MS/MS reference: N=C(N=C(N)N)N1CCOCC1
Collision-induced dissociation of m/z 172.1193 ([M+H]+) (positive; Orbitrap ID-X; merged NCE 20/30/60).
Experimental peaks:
Small peaks: 44.0493 [C2H6N+]
Mid-size peaks: 155.0925 [C6H11N4O+] / 130.0973 / 113.0707 [C5H9N2O+] / 88.0754 [C4H10NO+] / 85.0506 [C2H5N4+] / 70.0648 [C4H8N+] / 68.0240 [C2H2N3+] / 43.0289 [CH3N2+] / 42.0337 [C2H4N+]
Big peaks: 172.1193 [C6H14N5O+] / 69.0444 [C3H5N2+] / 60.0554 [CH6N3+]
